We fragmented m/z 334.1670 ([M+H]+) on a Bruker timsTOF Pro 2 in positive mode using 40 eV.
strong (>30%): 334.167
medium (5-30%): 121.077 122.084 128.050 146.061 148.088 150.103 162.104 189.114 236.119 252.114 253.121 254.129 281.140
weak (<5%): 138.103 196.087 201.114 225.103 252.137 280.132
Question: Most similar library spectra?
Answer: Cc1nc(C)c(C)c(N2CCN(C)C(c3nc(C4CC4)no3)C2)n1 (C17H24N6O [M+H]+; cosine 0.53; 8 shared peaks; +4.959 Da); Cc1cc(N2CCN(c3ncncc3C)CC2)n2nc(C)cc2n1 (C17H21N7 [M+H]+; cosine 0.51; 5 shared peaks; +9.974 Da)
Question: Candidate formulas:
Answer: C16H20FN5O2 (-1.1 ppm), C19H19N5O (+2.3 ppm), C13H21F2N5O3 (-4.6 ppm), C15H25ClFN3O2 (-6.6 ppm), C11H26ClF2N5S (+9.5 ppm); 35 CHNOPSFCl formulas within 10 ppm
Question: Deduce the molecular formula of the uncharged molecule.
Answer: C19H19N5O
Question: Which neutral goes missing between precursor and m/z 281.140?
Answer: C3H3N
Question: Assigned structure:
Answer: Cc1nc(C)c(C)c(N2CC(C#N)C3(C2)C(=O)Nc2ccccc23)n1
Question: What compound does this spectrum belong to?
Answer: 2-oxo-1'-(2,5,6-trimethylpyrimidin-4-yl)-1,2-dihydrospiro[indole-3,3'-pyrrolidine]-4'-carbonitrile
